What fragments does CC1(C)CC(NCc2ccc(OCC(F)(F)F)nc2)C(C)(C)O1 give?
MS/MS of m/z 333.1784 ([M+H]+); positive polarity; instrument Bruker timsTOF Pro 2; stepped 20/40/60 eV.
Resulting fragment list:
- 30-100%: 190.0482, 277.1168
- 5-30%: 162.0531
- 0-5%: 93.0577, 110.0217, 142.0468, 259.1059, 333.1789
CCS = 181.8
